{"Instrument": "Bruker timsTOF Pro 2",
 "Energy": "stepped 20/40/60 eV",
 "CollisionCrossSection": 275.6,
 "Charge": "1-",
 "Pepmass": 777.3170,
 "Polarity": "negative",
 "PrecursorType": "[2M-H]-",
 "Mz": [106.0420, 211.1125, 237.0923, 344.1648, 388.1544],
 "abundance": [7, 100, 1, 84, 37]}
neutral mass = 389.1627
formula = C24H23NO4
precursor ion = C48H45N2O8-
groups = carboxylic acid; amide; benzene ring
smiles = Cc1cccc(COc2cccc(CC(=O)Nc3cccc(CC(=O)O)c3)c2)c1
